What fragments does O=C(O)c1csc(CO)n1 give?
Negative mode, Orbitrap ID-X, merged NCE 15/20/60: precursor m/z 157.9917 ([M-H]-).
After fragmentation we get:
# Faint (up to 5%)
40.0191; 57.9755; 70.9833
# Moderate (5 to 30%)
50.0033; 56.9802; 71.9909; 73.9830; 83.9910 [C3H2NS-]; 127.9807 [C4H2NO2S-]; 157.9913 [C5H4NO3S-]
# Intense (over 30%)
114.0015 [C4H4NOS-]
